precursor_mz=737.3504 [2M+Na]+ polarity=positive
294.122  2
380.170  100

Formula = C18H23N5O3
Precursor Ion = C36H46N10NaO6+
Fragments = 380.170 C18H23N5NaO3+
Smiles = COCc1n[nH]c(C2CN(C(=O)c3cccnc3OC)CC2C2CC2)n1
Instrument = Bruker timsTOF Pro 2
Collision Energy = 20/40/60 eV combined
Ccs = 260.9
